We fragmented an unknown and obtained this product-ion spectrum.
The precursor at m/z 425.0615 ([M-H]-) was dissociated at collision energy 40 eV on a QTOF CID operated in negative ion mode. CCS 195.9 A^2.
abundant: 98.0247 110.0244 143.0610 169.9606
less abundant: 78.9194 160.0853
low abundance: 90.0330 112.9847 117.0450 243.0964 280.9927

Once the [M-H]- adduct is accounted for, M = 425.0615 + 1.0073 = 426.0688 Da.
Allowing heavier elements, C20H19BrN4O2 fits at -0.8 ppm (RDBE 13).
Going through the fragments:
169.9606 C6H5BrN-, loss of C14H13N3O2
143.0610 C9H7N2-, loss of C11H11BrN2O2
110.0244 C5H4NO2-, loss of C15H14BrN3
98.0247 C4H4NO2-, loss of C16H14BrN3
78.9194 Br-, loss of C20H18N4O2; bromide
Parts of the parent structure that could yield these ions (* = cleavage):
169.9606 *N(*)c1ccccc1Br
143.0610 *C(C)c1nc2ccccc2[nH]1
110.0244 *C(=O)C1CC(=O)N(*)C1
Compound: CC(NC(=O)C1CC(=O)N(c2ccccc2Br)C1)c1nc2ccccc2[nH]1; Formula: C20H19BrN4O2
